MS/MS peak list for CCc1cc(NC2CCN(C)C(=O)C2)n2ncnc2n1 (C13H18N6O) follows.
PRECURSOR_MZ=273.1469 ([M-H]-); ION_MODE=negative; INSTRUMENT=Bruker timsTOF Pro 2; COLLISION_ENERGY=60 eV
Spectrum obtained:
83.0353 : 100%, 93.0192 : 6%, 120.0563 : 10%
132.0302 : 14% <C5H2N5->, 147.0672 : 11% <C7H7N4->, 161.0855 : 12%
162.0776 : 11% <C7H8N5->, 173.0816 : 7% <C9H9N4->
